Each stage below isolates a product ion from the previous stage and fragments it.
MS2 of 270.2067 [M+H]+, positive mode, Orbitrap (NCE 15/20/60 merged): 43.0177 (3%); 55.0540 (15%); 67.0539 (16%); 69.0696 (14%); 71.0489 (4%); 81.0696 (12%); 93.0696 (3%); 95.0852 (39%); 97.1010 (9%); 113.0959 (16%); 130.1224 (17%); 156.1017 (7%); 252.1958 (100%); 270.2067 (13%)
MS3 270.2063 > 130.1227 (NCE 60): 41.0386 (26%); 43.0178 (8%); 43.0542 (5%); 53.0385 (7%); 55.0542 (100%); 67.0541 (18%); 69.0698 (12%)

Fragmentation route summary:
C15H28NO3+ -(C8H12O2)-> C7H16NO+
FORMULA	C15H27NO3
SMILES	CC(NC(=O)CC1(O)CCCCC1)C1CCOCC1
